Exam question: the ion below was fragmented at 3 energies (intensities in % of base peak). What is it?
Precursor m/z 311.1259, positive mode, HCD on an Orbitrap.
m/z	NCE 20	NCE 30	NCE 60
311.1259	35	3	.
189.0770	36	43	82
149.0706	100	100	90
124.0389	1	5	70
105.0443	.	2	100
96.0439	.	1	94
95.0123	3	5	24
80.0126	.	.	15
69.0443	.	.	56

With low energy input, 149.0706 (C8H9N2O+) is the prominent product ion; with high energy input, 105.0443 (C6H5N2+) is.
- Precursor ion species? [M+H]+
- Formula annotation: C15H14N6O2
- Molecular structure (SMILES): O=C(NCCn1nc(-n2cccn2)ccc1=O)c1ccccn1
